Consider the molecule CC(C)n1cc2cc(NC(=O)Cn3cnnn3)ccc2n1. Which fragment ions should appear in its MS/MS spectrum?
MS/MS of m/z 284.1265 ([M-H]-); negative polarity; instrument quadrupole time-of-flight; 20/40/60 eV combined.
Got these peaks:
+++, above 30% of base peak at m/z 131.049	174.103 [C10H12N3-]	256.120.
+, below 5% at m/z 82.017	158.036 [C8H4N3O-]	199.100	214.073	284.125 [C13H14N7O-].
Collision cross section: 186.2
